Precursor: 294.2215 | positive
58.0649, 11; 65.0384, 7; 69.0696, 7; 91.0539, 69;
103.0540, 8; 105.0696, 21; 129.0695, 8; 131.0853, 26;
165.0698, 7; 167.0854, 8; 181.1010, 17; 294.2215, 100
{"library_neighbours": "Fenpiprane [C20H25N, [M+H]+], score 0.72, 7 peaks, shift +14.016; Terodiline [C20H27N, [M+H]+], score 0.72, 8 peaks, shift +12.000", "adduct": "[M+H-H2O]+", "formula": "C21H29NO", "smiles": "C(CCC(C)(O)C(Cc1ccccc1)c1ccccc1)N(C)C", "instrument": "Orbitrap ID-X, MSn scans merged into one pseudo-MS2", "collision_energy": "merged NCE 20/30/40/60"}
